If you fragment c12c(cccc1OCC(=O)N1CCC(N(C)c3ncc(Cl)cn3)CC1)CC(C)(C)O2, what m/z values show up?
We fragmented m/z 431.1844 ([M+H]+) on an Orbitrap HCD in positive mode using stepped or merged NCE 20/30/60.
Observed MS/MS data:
55.0540	132	C4H7+
56.0493	153	C3H6N+
82.0649	152	C5H8N+
83.0727	110	C5H9N+
84.0805	999	C5H10N+
135.0440	830	C8H7O2+
144.0322	220	C5H7ClN3+
147.0805	81	C10H11O+
149.0597	83	C9H9O2+
177.0910	467	C11H13O2+
218.1173	75	C13H16NO2+
227.1056	748	C10H16ClN4+
260.1642	97	C16H22NO2+
288.1592	653	C17H22NO3+
413.1731	300	C22H26ClN4O2+
431.1836	718	C22H28ClN4O3+
